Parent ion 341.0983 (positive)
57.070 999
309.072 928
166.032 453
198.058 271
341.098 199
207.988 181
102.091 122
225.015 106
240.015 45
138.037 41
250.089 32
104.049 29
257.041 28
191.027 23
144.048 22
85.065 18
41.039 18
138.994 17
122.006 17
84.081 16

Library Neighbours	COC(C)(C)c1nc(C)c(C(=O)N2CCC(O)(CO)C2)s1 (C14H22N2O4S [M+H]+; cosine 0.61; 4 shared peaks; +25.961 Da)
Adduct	[M+H]+
Formula	C15H20N2O3S2
Fragments	309.072 C14H17N2O2S2+; 207.988 C9H6NOS2+; 198.058 C9H12NO2S+; 166.032 C8H8NOS+; 57.070 C4H9+
Smiles	COC(=O)c1c(NC(=S)NC(=O)C(C)(C)C)sc2c1CCC2
Instrument	Orbitrap ID-X
Collision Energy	stepped or merged NCE 15/20/60
